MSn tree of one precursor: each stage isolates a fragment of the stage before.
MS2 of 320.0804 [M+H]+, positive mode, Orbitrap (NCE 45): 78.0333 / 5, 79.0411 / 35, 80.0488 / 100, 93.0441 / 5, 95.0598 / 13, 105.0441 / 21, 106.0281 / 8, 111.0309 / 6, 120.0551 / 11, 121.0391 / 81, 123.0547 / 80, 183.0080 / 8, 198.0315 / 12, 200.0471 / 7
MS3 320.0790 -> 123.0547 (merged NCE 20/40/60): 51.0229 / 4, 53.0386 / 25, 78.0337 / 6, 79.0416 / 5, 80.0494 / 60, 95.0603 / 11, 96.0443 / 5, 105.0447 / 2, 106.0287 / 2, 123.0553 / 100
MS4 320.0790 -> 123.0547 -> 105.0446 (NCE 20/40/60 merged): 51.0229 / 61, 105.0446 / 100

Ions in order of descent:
C15H15ClN3O3+ -(C9H8ClNO2)-> C6H7N2O+ -(H2O)-> C6H5N2+
Formula: C15H14ClN3O3
Smiles: COc1cc(Cl)c(C=NNC(=O)c2ccncc2)cc1OC
